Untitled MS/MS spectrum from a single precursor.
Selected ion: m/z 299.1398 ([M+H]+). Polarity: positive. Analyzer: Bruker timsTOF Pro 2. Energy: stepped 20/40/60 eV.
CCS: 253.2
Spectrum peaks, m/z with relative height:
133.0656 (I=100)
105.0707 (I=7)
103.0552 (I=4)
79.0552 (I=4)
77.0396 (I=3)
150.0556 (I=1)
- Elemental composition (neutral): C17H18N2O3
- Canonical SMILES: c12cc(CNC(=O)c3cn(C)c(C)cc3=O)ccc1OCC2
